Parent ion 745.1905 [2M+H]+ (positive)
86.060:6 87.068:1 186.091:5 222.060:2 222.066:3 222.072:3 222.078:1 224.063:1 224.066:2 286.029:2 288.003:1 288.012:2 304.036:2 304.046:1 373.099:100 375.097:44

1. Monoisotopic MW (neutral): 372.0911
2. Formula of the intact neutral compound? C16H21ClN2O4S
3. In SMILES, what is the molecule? O=C(c1cc(S(=O)(=O)N2CCOCC2)ccc1Cl)N1CCCCC1
4. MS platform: Bruker timsTOF Pro 2
5. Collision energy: 60 eV
6. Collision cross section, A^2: 251.1
